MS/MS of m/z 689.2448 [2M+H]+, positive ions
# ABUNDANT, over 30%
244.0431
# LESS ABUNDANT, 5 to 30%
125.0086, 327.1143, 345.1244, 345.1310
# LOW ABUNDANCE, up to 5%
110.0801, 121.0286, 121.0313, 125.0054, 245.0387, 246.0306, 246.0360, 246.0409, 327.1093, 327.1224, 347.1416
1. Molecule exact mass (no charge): 344.1195
2. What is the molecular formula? C18H20N2O3S
3. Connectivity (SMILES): Cc1cscc1C(=O)Nc1ccc(C(=O)N2CCC(O)CC2)cc1
4. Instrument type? Bruker timsTOF Pro 2
5. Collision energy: 60 eV
6. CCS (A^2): 268.9
